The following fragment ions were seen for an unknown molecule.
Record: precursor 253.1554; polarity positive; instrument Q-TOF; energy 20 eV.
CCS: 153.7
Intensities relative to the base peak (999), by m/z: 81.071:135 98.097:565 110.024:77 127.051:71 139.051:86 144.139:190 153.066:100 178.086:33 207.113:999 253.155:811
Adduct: [M+H]+
Formula: C13H20N2O3
Groups: amide, piperidine
Smiles: CCOCC1CCCN(C(=O)Cc2ccon2)C1
